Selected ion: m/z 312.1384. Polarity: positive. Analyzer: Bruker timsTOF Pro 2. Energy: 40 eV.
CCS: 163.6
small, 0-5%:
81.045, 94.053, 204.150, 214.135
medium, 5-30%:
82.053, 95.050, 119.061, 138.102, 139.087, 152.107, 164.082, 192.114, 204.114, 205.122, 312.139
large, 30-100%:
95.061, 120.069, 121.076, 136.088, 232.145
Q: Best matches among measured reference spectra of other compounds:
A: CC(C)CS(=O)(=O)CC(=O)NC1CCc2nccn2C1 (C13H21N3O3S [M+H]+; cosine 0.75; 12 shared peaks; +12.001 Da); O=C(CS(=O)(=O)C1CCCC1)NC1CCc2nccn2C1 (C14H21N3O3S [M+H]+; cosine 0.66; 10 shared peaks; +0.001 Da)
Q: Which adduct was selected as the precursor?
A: [M+H]+
Q: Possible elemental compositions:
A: C22H17NO (+0.4 ppm), C14H18F5NO (+0.9 ppm), C14H21N3O3S (+2.4 ppm), C10H21N3O8 (-5.6 ppm), C8H22N7O2PS (+5.8 ppm); 33 CHNOPSFCl formulas within 10 ppm
Q: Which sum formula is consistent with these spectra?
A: C14H21N3O3S
Q: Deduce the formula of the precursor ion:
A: C14H22N3O3S+
Q: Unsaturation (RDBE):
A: 6
Q: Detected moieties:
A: amide, sulfone, imidazole
Q: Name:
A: N-{5H,6H,7H,8H-imidazo[1,2-a]pyridin-6-yl}-1-methanesulfonylcyclopentane-1-carboxamide
Q: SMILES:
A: CS(=O)(=O)C1(C(=O)NC2CCc3nccn3C2)CCCC1
